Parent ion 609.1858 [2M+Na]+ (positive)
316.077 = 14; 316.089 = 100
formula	C14H13F2N3O2
precursor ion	C28H26F4N6NaO4+
instrument	Bruker timsTOF Pro 2
collision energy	20 eV
ccs	253.5
